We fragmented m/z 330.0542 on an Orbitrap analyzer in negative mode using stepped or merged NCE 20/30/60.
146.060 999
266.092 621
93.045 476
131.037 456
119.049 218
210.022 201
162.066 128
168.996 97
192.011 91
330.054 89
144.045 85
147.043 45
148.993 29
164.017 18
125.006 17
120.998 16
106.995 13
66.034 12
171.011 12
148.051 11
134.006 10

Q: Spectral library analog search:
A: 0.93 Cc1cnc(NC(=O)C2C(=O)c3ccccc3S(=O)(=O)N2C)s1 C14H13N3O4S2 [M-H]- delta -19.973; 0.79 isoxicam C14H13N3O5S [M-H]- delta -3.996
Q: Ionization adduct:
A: [M-H]-
Q: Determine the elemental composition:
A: C15H13N3O4S
Q: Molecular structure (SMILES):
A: CN1C(C(=O)Nc2ccccn2)=C(O)c2ccccc2S1(=O)=O
Q: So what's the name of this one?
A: piroxicam
